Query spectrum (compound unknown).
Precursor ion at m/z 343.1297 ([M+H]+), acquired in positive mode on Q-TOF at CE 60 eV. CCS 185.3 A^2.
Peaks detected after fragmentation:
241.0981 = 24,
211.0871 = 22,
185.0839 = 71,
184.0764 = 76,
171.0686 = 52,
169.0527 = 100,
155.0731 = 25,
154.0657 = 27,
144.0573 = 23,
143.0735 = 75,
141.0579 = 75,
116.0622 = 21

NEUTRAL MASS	342.1216
PRECURSOR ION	C18H19N2O5+
FRAGMENTS	184.0764 C12H10NO+; 169.0527 C11H7NO+; 141.0579 C10H7N+
FORMULA	C18H18N2O5
SMILES	COc1ccc(-c2cncc(C(=O)N3CCOC(C(=O)O)C3)c2)cc1
